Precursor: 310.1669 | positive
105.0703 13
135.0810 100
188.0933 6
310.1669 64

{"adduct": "[M+H]+", "formula": "C17H19N5O", "precursor_ion": "C17H20N5O+", "smiles": "Cc1cccc(CNc2ncnc3c2ncn3C2CC2)c1OC", "name": "9-cyclopropyl-N-[(2-methoxy-3-methylphenyl)methyl]-9H-purin-6-amine", "instrument": "Bruker timsTOF Pro 2", "collision_energy": "20 eV", "ccs": "173.6"}
